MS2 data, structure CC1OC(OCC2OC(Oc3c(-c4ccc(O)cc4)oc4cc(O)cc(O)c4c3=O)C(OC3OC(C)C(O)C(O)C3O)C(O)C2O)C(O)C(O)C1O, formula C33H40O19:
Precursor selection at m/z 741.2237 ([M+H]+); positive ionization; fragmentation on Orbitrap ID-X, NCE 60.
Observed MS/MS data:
287.0551 100 C15H11O6+
85.0282 15 C4H5O2+
71.0489 13 C4H7O+
83.0489 3 C5H7O+
57.0333 3 C3H5O+
153.0181 2 C7H5O4+
61.0282 2 C2H5O2+
